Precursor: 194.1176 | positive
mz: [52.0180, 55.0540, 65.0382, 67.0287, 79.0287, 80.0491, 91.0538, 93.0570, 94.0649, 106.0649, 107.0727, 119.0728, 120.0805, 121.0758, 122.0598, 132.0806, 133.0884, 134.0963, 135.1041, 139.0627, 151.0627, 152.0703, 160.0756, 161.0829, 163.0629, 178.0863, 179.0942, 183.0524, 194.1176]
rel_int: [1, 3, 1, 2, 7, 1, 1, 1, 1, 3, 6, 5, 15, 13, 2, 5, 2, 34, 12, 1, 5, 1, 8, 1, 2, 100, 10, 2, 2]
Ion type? [M+H]+
Formulas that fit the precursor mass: C11H15NO2 (+0.2 ppm), C6H16ClN5 (+4.7 ppm)
Identify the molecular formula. C11H15NO2
Degree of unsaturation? 5
MS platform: Orbitrap ID-X
Collision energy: NCE 60
